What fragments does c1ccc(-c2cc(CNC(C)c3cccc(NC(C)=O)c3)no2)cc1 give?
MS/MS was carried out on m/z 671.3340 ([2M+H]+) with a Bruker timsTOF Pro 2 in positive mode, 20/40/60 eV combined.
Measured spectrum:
[120.081,34] "C8H10N+"
[144.082,10] "C10H10N+"
[156.102,9]
[162.092,100] "C10H12NO+"
[175.087,78] "C10H11N2O+"
[336.170,77] "C20H22N3O2+"
CCS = 256.9
